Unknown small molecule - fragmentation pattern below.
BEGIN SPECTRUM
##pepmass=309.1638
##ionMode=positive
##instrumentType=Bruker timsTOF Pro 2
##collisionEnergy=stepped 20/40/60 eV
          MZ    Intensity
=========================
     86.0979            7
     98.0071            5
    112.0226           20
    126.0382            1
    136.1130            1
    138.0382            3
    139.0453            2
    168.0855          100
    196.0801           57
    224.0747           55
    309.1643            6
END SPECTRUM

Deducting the [M+H]+ adduct from the precursor gives 309.1638 - 1.0073 = 308.1565 Da.
Candidate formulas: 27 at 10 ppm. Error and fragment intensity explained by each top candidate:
C16H24N2O2S +2.2 ppm, 100%
C11H25ClN6S +5.0 ppm, 99%
C13H22F2N2O4 +5.7 ppm, 90%
C9H21FN8OS +7.2 ppm, 100%
C11H22F2N6S -9.6 ppm, 78%
Spectrum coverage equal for C16H24N2O2S and C9H21FN8OS. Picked C16H24N2O2S, +2.2 ppm, RDBE 6.
Main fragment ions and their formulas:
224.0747 C11H14NO2S+, loss of piperidine (C5H11N)
196.0801 C10H14NOS+, loss of C6H11NO
168.0855 C9H14NS+, loss of C7H11NO2
112.0226 C5H6NS+, loss of C11H19NO2
98.0071 C4H4NS+, loss of C12H21NO2
86.0979 C5H12N+, loss of C11H13NO2S
Possible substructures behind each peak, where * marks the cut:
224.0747 *C(=O)Cn1c2c(sc1=O)CC(CC)CC2
196.0801 *Cn1c2c(sc1=O)CC(CC)CC2
86.0979 *N1CCCCC1
Taken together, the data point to CCC1CCc2c(sc(=O)n2CC(=O)N2CCCCC2)C1 (C16H24N2O2S).
